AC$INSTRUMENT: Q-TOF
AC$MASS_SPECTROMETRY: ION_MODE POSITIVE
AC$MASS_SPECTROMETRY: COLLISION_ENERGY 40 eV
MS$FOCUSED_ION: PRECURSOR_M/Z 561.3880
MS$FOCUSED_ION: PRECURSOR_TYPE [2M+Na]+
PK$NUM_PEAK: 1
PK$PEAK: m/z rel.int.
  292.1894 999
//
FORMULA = C15H27NO3
FRAGMENTS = 292.1894 C15H27NNaO3+
RDBE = 3
